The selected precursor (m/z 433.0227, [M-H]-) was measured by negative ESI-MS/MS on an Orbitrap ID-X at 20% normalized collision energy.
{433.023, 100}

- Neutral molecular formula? C19H19BrN2O3S
- Which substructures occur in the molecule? lactam, aniline nitrogen, sulfonamide, benzene ring, aryl bromide
- Deduced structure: Cc1cc(Br)ccc1NS(=O)(=O)c1cc2c3c(c1)CCC(=O)N3CCC2
